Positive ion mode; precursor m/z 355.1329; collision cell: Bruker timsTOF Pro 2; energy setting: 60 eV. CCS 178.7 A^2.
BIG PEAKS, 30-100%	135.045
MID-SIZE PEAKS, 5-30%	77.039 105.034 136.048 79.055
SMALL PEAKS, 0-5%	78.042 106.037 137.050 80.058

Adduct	[M+H]+
Formula	C16H22N2O5S
Smiles	CCN(CC(=O)NC1CCS(=O)(=O)C1)Cc1ccc2c(c1)OCO2
